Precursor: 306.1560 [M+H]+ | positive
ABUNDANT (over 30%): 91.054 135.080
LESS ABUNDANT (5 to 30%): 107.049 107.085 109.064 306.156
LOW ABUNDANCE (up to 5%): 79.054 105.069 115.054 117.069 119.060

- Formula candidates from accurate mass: C14H19N5O3 (-0.2 ppm), C12H21F2N5S (+0.5 ppm), C14H27NO2S2 (+1.3 ppm), C10H23F3N3O2P (+2.4 ppm), C9H22F3N5OS (-3.3 ppm); 10 CHNOPSFCl formulas within 5 ppm
- Which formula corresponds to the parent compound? C14H19N5O3
- Peak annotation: 135.080 C9H11O+; 107.049 C7H7O+; 91.054 C7H7+
- Do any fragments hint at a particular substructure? 91.054 = benzyl/tropylium
- Calculate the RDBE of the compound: 8
- Inferred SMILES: CCOc1ccccc1CNCCNC(=O)c1nonc1N
- Which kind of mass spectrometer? Orbitrap ID-X
- Energy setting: stepped or merged NCE 15/20/60
